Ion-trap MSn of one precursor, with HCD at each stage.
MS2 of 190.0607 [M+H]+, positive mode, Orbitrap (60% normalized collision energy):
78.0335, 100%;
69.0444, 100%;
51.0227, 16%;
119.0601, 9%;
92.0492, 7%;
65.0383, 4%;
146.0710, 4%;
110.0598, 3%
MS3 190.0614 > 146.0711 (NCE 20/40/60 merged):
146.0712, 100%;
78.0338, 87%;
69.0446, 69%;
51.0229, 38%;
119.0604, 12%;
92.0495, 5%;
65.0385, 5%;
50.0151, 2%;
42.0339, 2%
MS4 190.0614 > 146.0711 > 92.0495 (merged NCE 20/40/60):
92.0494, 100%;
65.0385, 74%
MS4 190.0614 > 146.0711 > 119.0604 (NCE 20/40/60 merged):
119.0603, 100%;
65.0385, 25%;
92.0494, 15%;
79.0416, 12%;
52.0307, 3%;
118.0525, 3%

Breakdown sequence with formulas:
C9H8N3O2+ -(CO2)-> C8H8N3+ -(C2H2N2)-> C6H6N+
C9H8N3O2+ -(CO2)-> C8H8N3+ -(CHN)-> C7H7N2+
1. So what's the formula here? C9H7N3O2
2. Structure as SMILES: O=C(O)c1cc(-n2ccnc2)ccn1
